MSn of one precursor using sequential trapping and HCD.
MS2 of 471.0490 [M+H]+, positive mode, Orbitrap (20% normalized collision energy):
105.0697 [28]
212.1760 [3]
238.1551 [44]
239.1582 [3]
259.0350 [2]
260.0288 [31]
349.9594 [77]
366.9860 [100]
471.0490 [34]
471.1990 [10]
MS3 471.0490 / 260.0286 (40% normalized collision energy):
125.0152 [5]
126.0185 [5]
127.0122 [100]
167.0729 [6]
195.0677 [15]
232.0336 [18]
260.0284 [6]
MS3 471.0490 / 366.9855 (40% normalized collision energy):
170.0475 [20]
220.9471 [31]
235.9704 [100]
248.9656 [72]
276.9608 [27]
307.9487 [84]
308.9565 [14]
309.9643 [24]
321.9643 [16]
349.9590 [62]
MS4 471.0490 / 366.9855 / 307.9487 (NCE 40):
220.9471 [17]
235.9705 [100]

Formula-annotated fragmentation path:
C21H20BrN4O2S+, minus C8H8 gives C13H12BrN4O2S+, minus C2H5NO gives C11H7BrN3OS+
Best-fit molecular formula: C21H19BrN4O2S
Putative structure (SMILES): CC(NC(=O)CSc1nnc(-c2cc3cc(Br)ccc3o2)n1C)c1ccccc1
